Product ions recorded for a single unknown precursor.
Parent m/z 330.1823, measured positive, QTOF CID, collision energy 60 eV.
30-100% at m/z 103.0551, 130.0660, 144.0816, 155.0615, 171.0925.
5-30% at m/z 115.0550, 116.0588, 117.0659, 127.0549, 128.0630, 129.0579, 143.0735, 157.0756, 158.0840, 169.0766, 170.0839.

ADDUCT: [M+H]+
FORMULA: C18H23N3O3
SMILES: c1ccc(-c2cnn(C)c2)cc1CNC(=O)C1(OC)CCOCC1
NAME: 4-methoxy-N-{[3-(1-methyl-1H-pyrazol-4-yl)phenyl]methyl}oxane-4-carboxamide
